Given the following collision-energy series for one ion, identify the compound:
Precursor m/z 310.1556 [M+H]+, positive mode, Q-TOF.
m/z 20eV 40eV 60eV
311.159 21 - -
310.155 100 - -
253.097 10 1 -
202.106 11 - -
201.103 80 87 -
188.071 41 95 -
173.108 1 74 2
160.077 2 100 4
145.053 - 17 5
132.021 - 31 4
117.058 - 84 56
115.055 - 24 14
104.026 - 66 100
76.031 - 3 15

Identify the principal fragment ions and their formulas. 253.097 C15H13N2O2+, 201.103 C12H13N2O+, 188.071 C11H10NO2+, 173.108 C11H13N2+, 160.077 C10H10NO+, 145.053 C9H7NO+, 117.058 C8H7N+, 76.031 C6H4+
From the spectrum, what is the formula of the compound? C18H19N3O2
Identify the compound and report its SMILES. Cc1ccc(N(C)C(=O)c2ccc(C(=O)NC3CC3)cc2)nc1
